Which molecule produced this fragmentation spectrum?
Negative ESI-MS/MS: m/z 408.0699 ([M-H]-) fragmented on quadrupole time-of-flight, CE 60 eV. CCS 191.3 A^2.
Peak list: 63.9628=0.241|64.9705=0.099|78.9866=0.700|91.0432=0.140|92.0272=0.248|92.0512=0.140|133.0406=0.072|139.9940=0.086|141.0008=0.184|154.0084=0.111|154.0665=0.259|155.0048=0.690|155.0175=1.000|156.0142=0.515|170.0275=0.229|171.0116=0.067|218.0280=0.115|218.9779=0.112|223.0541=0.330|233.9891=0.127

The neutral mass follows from [M-H]- as 408.0699 + 1.0073 = 409.0772 Da.
For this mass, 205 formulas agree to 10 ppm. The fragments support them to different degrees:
C15H13F2N7O3S +0.8 ppm, 100%
C17H19N3O5S2 +1.4 ppm, 100%
C14H20FN3O6S2 -1.4 ppm, 100%
Tied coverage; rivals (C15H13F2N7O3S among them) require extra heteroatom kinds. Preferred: C17H19N3O5S2, +1.4 ppm, RDBE 10.
What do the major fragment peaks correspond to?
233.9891 C7H8NO4S2-, loss of C10H10N2O
223.0541 C10H11N2O2S-, loss of C7H7NO3S
218.9779 C7H7O4S2-, loss of C10H11N3O
170.0275 C7H8NO2S-, loss of C10H10N2O3S
155.0175 C7H7O2S-, loss of C10H11N3O3S
155.0048 C6H5NO2S-, loss of C11H13N2O3S
141.0008 C6H5O2S-, loss of C11H13N3O3S
78.9866 CH3O2S-, loss of C16H15N3O3S
63.9628 O2S-, loss of C17H18N3O3S
ID: CS(=O)(=O)c1cccc(S(=O)(=O)NC2CCN(C(=O)c3ccccn3)C2)c1  FORMULA: C17H19N3O5S2
